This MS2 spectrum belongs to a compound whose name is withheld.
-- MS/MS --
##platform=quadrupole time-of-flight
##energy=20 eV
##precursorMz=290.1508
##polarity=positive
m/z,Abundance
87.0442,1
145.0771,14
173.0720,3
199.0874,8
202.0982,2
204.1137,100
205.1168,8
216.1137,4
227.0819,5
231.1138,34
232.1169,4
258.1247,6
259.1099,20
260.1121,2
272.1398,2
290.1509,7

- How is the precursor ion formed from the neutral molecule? [M+H]+
- Formula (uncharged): C15H19N3O3
- Connectivity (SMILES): CNC(=O)Cn1ccc2ccc(NC(=O)CCOC)cc21
